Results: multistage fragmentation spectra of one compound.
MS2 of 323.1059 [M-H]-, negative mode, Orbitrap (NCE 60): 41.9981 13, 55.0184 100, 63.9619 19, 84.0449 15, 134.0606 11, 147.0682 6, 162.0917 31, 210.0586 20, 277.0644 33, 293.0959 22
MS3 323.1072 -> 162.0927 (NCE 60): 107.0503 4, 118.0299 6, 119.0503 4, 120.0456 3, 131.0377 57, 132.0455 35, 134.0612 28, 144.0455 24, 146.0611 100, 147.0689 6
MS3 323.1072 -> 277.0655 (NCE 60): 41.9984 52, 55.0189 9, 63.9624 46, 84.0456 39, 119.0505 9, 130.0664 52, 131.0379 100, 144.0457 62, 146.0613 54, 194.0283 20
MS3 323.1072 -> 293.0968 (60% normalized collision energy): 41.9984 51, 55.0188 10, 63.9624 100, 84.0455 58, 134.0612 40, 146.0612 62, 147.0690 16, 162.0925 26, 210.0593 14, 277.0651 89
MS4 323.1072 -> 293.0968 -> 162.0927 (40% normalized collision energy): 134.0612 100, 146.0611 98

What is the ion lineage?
C15H19N2O4S- -(C2H6O)-> C13H13N2O3S-
C15H19N2O4S- -(CH2O)-> C14H17N2O3S-
Anyone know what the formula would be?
C15H20N2O4S
Elucidated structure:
c1c(S(=O)(=O)NC(=O)C2(C)COC2)ccc2c1N(C)CCC2
Q: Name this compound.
3-methyl-N-[(1-methyl-1,2,3,4-tetrahydroquinolin-7-yl)sulfonyl]oxetane-3-carboxamide
